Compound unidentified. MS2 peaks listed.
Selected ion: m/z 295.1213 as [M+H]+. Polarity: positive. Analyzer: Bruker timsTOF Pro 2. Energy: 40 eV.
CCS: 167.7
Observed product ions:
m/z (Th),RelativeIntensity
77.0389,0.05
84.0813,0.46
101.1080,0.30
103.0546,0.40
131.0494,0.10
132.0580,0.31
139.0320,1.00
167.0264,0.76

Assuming [M+H]+, subtracting the adduct gives 295.1213 - 1.0073 = 294.1140 Da for the neutral.
Accurate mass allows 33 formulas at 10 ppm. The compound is C15H19ClN2O2 (+1.8 ppm, 7 rings plus double bonds).
Fragment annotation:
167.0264 C9H8ClO+, loss of C6H12N2O
139.0320 C8H8Cl+, loss of C7H12N2O2
131.0494 C9H7O+, loss of C6H13ClN2O
103.0546 C8H7+, loss of C7H13ClN2O2
101.1080 C5H13N2+, loss of C10H7ClO2
84.0813 C5H10N+, loss of C10H10ClNO2
77.0389 C6H5+, loss of C9H15ClN2O2; phenyl
Give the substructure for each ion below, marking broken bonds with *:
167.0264 *C1COc2ccc(Cl)cc2C1
131.0494 *c1ccc2c(c1)CC(*)CO2
101.1080 *N1CCC(CN)C1
The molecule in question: 1-[1-(6-chloro-3,4-dihydro-2H-1-benzopyran-3-carbonyl)pyrrolidin-3-yl]methanamine (C15H19ClN2O2), SMILES NCC1CCN(C(=O)C2COc3ccc(Cl)cc3C2)C1.
